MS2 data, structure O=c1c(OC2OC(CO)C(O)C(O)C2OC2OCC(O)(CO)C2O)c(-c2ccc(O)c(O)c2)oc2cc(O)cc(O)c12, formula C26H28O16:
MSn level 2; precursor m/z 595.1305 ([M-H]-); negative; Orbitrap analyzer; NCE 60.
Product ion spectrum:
strong (>30%): 255.0285 [C14H7O5-] 271.0232 [C14H7O6-] 300.0255 [C15H8O7-]
medium (5-30%): 151.0035 [C7H3O4-] 243.0287 254.0208 [C14H6O5-]
weak (<5%): 107.0138 [C6H3O2-] 163.0036 [C8H3O4-] 178.9983 227.0341 272.0310 [C14H8O6-]
